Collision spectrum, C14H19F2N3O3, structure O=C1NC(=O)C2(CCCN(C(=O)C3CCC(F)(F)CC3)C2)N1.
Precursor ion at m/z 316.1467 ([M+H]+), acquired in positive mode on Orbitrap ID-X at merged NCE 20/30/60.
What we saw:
| m/z | rel. int. |
|---|---|
| 79.0539 | 44 |
| 99.0602 | 100 |
| 109.0446 | 8 |
| 141.0654 | 12 |
| 166.0611 | 9 |
| 170.0924 | 68 |
| 296.1408 | 80 |
| 316.1457 | 14 |
